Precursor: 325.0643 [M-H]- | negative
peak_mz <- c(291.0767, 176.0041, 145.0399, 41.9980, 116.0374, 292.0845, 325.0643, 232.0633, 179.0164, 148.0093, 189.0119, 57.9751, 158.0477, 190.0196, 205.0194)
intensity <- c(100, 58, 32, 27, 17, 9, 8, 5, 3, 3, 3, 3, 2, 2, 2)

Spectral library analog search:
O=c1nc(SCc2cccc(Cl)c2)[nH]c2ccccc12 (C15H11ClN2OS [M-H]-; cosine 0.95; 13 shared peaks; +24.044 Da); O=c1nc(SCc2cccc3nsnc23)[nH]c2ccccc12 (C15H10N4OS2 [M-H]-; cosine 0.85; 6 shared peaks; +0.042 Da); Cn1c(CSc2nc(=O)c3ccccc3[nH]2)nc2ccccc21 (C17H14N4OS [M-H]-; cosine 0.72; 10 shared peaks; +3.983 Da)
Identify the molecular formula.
C17H14N2O3S
Ion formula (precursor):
C17H13N2O3S-
Can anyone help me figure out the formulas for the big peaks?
176.0041 C8H4N2OS-, 145.0399 C8H5N2O-, 41.9980 CNO-
Assigned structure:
c12ccccc1[nH]c(SCc1ccc(C(=O)OC)cc1)nc2=O
Which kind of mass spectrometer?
Orbitrap ID-X
Which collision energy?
45% (normalized)
